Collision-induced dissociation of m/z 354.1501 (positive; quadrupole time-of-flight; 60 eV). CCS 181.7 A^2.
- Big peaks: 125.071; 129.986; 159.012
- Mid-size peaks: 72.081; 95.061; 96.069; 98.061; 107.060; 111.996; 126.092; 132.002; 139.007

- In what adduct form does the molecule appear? [M+H]+
- Determine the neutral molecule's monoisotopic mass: 353.1419
- Candidate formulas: C18H25Cl2N3 (+0.8 ppm), C16H21ClFN5O (+2.7 ppm), C17H16FN7O (+7.9 ppm), C14H23N7S2 (-8.0 ppm), C18H24ClNO4 (+9.7 ppm); 62 CHNOPSFCl formulas within 10 ppm
- Elemental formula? C16H21ClFN5O
- Major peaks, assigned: 159.012 C6H5ClFN2+, 132.002 C5H4ClFN+, 129.986 C5H2ClFN+, 125.071 C6H9N2O+, 95.061 C5H7N2+
- functional_groups: tertiary amine, pyridine, morpholine, pyrazole, aryl fluoride, aryl chloride
- Proposed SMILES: CCN1CCOC(CNc2ncc(Cl)cc2F)C1c1ccnn1C
